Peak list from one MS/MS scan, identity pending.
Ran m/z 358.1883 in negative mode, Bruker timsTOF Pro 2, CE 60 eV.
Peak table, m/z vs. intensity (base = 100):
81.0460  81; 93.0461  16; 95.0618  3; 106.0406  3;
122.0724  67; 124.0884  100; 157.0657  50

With [M+HCOO]- as the ion type, we get M = 358.1883 - 44.9982 = 313.1901.
Exam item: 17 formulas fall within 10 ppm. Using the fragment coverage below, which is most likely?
C17H23N5O -0.5 ppm, 100%
C14H24FN5O2 -4.2 ppm, 84%
C15H28N3O2P -5.8 ppm, 84%
C16H28ClN3O -6.4 ppm, 84%
Fragment-based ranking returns C17H23N5O; error = -0.5 ppm, RDBE = 9.
My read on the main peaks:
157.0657 C11H9O-, loss of C7H15N5O2
124.0884 C6H10N3-, loss of C12H14N2O3
122.0724 C6H8N3-, loss of C12H16N2O3
106.0406 C5H4N3-, loss of C13H20N2O3
93.0461 C5H5N2-, loss of C13H19N3O3
81.0460 C4H5N2-, loss of C14H19N3O3
Rough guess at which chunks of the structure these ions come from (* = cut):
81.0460 *NC1CNCC1*
Here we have 3-(2,4-dimethylphenyl)-N-[(3R,4S)-4-(1H-1,2,3-triazol-1-yl)pyrrolidin-3-yl]propanamide, C17H23N5O, whose SMILES is C1NCC(NC(=O)CCc2ccc(C)cc2C)C1n1ccnn1.
